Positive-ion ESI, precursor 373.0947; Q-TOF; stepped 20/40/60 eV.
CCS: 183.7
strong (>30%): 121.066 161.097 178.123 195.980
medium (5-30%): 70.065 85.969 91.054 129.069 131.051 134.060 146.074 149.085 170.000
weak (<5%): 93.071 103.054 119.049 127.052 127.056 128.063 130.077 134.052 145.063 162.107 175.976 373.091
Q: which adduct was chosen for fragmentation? [M+H]+. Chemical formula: C15H15F3N4O2S. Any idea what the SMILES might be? COc1ccc(C(NC(=O)Nc2nnc(C(F)(F)F)s2)C2CC2)cc1. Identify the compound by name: 1-[cyclopropyl(4-methoxyphenyl)methyl]-3-[5-(trifluoromethyl)-1,3,4-thiadiazol-2-yl]urea.
